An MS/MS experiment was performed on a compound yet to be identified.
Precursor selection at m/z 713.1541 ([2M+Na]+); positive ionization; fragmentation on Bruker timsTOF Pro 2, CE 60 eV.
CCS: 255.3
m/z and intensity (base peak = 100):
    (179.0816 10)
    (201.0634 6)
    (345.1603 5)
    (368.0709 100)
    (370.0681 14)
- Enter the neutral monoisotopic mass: 345.0817
- PRECURSOR_FORMULA: C26H38N6NaO8S4+
- What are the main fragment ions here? 368.0709 C13H19N3NaO4S2+, 201.0634 C9H10N2NaO2+, 179.0816 C9H11N2O2+
- Annotation, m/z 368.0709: C13H19N3NaO4S2+
- Give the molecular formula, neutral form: C13H19N3O4S2
- rdbe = 6
- Canonical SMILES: COc1ncccc1C(=O)NCCS(=O)(=O)N1CCSCC1
- What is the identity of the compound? 2-methoxy-N-[2-(thiomorpholine-4-sulfonyl)ethyl]pyridine-3-carboxamide
